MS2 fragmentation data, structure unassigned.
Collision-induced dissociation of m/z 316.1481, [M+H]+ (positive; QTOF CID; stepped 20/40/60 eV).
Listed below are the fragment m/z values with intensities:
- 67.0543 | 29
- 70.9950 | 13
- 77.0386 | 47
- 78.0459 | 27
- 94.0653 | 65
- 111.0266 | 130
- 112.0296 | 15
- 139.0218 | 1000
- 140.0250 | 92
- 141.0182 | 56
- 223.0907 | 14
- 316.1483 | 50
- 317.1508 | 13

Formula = C17H21N3OS
Groups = amide; tertiary amine; pyridine; piperazine; thiophene
Name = 1-(2,5-dimethylthiophene-3-carbonyl)-4-[(pyridin-3-yl)methyl]piperazine
Smiles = Cc1cc(C(=O)N2CCN(Cc3cccnc3)CC2)c(C)s1
